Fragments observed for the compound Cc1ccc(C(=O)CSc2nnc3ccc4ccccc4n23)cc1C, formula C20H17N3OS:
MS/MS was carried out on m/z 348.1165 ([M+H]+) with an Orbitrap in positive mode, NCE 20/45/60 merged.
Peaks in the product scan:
+, below 5%	116.0491
++, 5-30%	119.0852; 143.0601; 146.0597; 170.0711; 200.0277; 201.0356
+++, above 30% of base peak	348.1161
